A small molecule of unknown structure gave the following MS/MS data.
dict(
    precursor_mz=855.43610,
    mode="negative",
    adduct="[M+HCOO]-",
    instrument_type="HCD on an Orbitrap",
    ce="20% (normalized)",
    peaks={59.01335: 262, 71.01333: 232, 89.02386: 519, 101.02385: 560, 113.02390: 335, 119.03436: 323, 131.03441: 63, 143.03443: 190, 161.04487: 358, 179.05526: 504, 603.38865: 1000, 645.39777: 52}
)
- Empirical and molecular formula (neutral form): C42H66O15
- NP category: Terpenoids > Triterpenoids
- 2D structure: CC1CCC2(C(=O)OC3OC(CO)C(O)C(O)C3O)CCC3(C(=O)O)C(=CCC4C5(C)CCC(OC6OC(CO)C(O)C(O)C6O)C(C)(C)C5CCC43C)C2C1C
- Known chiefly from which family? Rubiaceae
